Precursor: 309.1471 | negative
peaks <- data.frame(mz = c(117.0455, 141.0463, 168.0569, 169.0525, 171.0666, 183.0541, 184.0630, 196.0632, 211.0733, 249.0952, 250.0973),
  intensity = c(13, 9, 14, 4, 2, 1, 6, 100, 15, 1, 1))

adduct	[M-H]-
candidate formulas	C18H21F3O (-0.2 ppm), C8H20ClFN10 (-0.4 ppm), C16H18N6O (+0.5 ppm), C12H23FN2O6 (+1.2 ppm), C18H27ClS (+7.0 ppm); 30 CHNOPSFCl formulas within 10 ppm
formula	C16H18N6O
smiles	CC1COC(CNc2ccc3nnc(-c4ccncc4)n3n2)C1
instrument	Bruker timsTOF Pro 2
collision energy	40 eV
ccs	175.9
